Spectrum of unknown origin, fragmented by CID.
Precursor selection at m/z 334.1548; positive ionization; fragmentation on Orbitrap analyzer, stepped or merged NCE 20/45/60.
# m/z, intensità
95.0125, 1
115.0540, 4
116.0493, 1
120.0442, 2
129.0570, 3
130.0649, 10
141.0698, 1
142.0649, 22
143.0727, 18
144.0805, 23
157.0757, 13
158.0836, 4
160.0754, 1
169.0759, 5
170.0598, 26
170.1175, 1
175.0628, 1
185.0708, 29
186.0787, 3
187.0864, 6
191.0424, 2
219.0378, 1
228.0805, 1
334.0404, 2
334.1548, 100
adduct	[M+H]+
neutral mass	333.1477
precursor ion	C20H20N3O2+
fragments	187.0864 C11H11N2O+; 185.0708 C11H9N2O+; 170.0598 C11H8NO+; 157.0757 C10H9N2+; 144.0805 C10H10N+; 143.0727 C10H9N+; 142.0649 C10H8N+; 130.0649 C9H8N+
formula	C20H19N3O2
rdbe	13
groups	amide, benzene ring, pyridine
smiles	CCOc1ccccc1C=NNC(=O)c1cc2ccccc2nc1C
